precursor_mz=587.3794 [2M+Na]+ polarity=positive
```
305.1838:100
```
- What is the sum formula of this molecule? C15H26N2O3
- Which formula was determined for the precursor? C30H52N4NaO6+
- Which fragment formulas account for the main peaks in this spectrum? 305.1838 C15H26N2NaO3+
- MS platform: Bruker timsTOF Pro 2
- CE: 20/40/60 eV combined
- CCS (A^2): 241.0
